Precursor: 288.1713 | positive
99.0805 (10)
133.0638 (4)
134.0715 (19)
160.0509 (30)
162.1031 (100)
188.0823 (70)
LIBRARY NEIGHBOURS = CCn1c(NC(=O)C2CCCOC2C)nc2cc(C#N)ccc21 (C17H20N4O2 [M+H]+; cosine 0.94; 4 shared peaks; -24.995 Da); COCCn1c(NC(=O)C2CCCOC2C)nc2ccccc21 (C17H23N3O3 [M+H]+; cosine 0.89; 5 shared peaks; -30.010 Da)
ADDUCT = [M+H]+
FORMULA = C16H21N3O2
SMILES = CCn1c(NC(=O)C2CCCOC2C)nc2ccccc21
INSTRUMENT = Bruker timsTOF Pro 2
COLLISION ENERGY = 40 eV
CCS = 166.4
